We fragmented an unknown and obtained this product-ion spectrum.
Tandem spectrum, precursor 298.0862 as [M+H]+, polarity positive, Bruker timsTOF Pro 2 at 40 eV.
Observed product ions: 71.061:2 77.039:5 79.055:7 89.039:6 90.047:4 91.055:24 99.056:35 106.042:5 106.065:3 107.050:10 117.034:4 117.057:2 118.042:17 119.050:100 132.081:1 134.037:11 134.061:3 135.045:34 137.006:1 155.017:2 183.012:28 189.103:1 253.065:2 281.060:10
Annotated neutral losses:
H3N (ammonia) to 281.060
Predicted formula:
C12H15N3O4S
Structure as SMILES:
S(=O)(=O)(c1ccc(C)c(C(N)=O)c1)N1CCNC(=O)C1
What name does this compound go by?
2-methyl-5-[(3-oxopiperazin-1-yl)sulfonyl]benzamide
